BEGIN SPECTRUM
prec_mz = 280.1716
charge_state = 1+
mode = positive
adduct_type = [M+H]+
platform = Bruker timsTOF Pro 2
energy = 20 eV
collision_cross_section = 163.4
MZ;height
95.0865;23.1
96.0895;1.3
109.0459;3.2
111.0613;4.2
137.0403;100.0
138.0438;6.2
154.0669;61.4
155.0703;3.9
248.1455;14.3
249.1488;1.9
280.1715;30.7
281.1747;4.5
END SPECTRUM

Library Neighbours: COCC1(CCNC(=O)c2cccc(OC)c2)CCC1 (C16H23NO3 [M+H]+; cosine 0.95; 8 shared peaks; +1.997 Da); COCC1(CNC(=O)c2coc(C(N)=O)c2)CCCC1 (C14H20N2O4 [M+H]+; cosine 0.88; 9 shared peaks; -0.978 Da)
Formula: C16H22FNO2
Diagnostic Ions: 109.0459 = fluorobenzyl
Smiles: COCC1CCC(NC(=O)c2cc(F)ccc2C)CC1
